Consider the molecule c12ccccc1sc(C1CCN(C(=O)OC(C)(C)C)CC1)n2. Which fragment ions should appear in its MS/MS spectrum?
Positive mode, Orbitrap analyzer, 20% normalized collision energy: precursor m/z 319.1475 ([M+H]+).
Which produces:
{180.9843, 2} | {219.0952, 10} | {245.0744, 44}
{263.0850, 100}
